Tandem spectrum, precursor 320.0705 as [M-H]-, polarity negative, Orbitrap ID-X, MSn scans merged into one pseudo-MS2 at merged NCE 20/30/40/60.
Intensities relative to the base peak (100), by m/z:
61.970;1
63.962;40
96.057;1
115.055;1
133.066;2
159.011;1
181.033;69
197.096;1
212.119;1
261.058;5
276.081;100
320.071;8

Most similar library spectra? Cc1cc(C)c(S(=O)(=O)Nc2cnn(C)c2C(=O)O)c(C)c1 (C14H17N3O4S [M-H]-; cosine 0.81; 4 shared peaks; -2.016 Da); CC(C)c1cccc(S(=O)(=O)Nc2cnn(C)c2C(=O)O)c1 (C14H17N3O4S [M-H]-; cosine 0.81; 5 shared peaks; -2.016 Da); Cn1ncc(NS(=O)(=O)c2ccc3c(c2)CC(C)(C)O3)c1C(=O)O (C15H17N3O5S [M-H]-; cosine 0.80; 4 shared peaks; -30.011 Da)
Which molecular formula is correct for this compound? C14H15N3O4S
Label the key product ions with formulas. 276.081 C13H14N3O2S-, 181.033 C9H9O2S-, 63.962 O2S-
Structure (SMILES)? Cn1ncc(NS(=O)(=O)c2ccc3c(c2)CCC3)c1C(=O)O
